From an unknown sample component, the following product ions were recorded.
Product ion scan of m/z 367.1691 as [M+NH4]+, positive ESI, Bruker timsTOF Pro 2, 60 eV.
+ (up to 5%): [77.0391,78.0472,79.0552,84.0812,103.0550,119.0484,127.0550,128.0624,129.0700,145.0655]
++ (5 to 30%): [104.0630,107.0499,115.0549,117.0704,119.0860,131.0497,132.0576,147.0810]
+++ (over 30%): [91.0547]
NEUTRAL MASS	349.1339
PRECURSOR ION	C19H20FN6O+
FRAGMENTS	131.0497 C9H7O+; 107.0499 C7H7O+; 91.0547 C7H7+; 77.0391 C6H5+
DIAGNOSTIC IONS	91.0547 = benzyl/tropylium, 77.0391 = phenyl
FORMULA	C19H16FN5O
SMILES	CN(Cc1ccccc1F)C(=O)c1ccc(-n2ncc(C#N)c2N)cc1
